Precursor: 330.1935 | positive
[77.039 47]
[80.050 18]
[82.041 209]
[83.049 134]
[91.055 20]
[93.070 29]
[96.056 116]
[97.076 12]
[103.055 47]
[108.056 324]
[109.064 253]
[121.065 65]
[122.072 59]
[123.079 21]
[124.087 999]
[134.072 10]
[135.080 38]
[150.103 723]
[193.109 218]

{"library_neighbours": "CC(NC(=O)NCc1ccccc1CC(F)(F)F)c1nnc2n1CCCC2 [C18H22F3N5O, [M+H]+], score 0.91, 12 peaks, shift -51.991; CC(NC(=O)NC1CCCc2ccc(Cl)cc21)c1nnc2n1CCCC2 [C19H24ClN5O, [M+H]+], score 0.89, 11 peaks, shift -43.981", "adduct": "[M+H]+", "candidate_formulas": "C12H26F3N5S (+0.4 ppm), C15H28N3O3P (-1.8 ppm), C17H23N5O2 (+3.2 ppm), C9H28ClN9S (-4.5 ppm), C12H29FN3O4P (-5.3 ppm); 25 CHNOPSFCl formulas within 10 ppm", "formula": "C17H23N5O2", "diagnostic_ions": "77.039 = phenyl", "smiles": "CC(NC(=O)NC(C)c1nnc2n1CCCC2)c1cccc(O)c1", "instrument": "Bruker timsTOF Pro 2", "collision_energy": "60 eV", "ccs": "171.0"}
